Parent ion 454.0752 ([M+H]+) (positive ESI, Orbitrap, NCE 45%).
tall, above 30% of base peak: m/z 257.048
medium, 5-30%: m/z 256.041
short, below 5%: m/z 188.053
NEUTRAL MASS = 453.0680
FORMULA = C21H18F3NO3S2
CLASS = Benzenoids > Benzene and substituted derivatives > Phenoxyacetic acid derivatives
SMILES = Cc1cc(SCc2sc(-c3ccc(C(F)(F)F)cc3)nc2C)ccc1OCC(=O)O
